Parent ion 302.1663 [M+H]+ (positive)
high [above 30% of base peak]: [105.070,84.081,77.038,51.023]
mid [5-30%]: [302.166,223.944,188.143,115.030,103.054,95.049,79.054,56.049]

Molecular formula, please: C17H20FN3O
Which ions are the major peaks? 105.070 C8H9+, 84.081 C5H10N+, 51.023 C4H3+
Structurally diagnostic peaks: 84.081 = tetrahydropyridinium (piperidine type), 77.038 = phenyl
Structure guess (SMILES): CC(c1ccccc1)N1CCC(Oc2ncc(F)cn2)CC1
MS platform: Orbitrap ID-X, MSn scans merged into one pseudo-MS2
Which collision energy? stepped or merged NCE 20/30/40/60
